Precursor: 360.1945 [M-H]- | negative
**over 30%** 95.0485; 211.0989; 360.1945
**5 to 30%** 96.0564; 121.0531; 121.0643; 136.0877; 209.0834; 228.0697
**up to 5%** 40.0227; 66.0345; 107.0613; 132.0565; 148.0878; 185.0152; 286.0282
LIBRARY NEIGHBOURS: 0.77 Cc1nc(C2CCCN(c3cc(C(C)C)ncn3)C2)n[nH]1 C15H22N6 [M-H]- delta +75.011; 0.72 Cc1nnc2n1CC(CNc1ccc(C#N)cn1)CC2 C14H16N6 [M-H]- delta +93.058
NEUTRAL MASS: 361.2015
FORMULA: C20H23N7
PRECURSOR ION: C20H22N7-
FRAGMENTS: 211.0989 C12H11N4-, 209.0834 C12H9N4-, 148.0878 C8H10N3-, 136.0877 C7H10N3-, 121.0643 C6H7N3-, 107.0613 C6H7N2-, 96.0564 C4H6N3-, 95.0485 C4H5N3-
SMILES: Cc1nc(C2CCCN(c3nc(-c4cccnc4)nc4c3CCC4)C2)n[nH]1
INSTRUMENT: Orbitrap ID-X
COLLISION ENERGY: stepped or merged NCE 20/45/60
